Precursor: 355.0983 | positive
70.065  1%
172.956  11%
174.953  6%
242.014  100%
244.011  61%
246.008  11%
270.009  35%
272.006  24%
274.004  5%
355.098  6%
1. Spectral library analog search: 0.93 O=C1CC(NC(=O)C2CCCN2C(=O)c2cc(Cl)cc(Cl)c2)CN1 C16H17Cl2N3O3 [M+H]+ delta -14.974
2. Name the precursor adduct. [M+H]+
3. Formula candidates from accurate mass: C12H16F6O5 (+2.3 ppm), C17H20Cl2N2O2 (+2.4 ppm), C10H21F2O9P (+5.4 ppm), C15H18N2O6S (+7.0 ppm), C17H23O2PS2 (+9.4 ppm); 124 CHNOPSFCl formulas within 10 ppm
4. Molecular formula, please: C17H20Cl2N2O2
5. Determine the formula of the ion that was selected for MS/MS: C17H21Cl2N2O2+
6. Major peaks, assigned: 270.009 C12H10Cl2NO2+; 242.014 C11H10Cl2NO+; 172.956 C7H3Cl2O+
7. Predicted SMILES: O=C(NC1CCCC1)C1CCCN1C(=O)c1cc(Cl)ccc1Cl
8. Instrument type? Bruker timsTOF Pro 2
9. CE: 20 eV
10. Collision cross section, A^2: 183.9
